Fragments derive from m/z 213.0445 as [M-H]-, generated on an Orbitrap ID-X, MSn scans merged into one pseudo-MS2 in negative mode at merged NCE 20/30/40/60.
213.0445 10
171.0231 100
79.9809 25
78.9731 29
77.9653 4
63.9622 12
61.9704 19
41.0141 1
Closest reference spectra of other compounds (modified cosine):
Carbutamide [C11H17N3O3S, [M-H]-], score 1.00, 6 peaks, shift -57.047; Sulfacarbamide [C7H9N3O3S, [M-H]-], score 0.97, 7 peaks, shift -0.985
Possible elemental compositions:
C6H12ClFN2O3 (-1.3 ppm), C6H14O6S (+3.1 ppm), C7H10N4O2S (-3.1 ppm), C5H4F2N8 (-4.3 ppm), C8H11N2O3P (+4.9 ppm); 9 CHNOPSFCl formulas within 5 ppm
Give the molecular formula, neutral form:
C7H10N4O2S
What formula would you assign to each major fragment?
63.9622 O2S-
What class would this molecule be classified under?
Benzenoids > Benzene and substituted derivatives > Benzenesulfonamides
Substructures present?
aniline nitrogen, sulfonamide, guanidine, benzene ring
Assigned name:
sulfaguanidine
Structure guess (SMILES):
NC(N)=NS(=O)(=O)c1ccc(N)cc1
